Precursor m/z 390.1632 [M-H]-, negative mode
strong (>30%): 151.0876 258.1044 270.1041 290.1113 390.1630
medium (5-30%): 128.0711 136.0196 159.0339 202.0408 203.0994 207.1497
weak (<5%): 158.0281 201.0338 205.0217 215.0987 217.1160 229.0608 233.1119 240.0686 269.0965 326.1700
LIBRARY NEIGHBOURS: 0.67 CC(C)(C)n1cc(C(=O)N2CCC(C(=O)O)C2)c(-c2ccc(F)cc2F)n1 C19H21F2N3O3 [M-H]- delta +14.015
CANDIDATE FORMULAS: C10H30ClN9OS2 (+0.4 ppm), C20H23F2N3O3 (-0.7 ppm), C16H19F2N9O (+6.2 ppm); 98 CHNOPSFCl formulas within 10 ppm
FORMULA: C20H23F2N3O3
GROUPS: carboxylic acid; amide; benzene ring; piperidine; pyrazole; aryl fluoride
SMILES: CC(C)(C)n1cc(C(=O)N2CCC(C(=O)O)CC2)c(-c2ccc(F)cc2F)n1
INSTRUMENT: Bruker timsTOF Pro 2
COLLISION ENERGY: 40 eV
CCS: 205.6
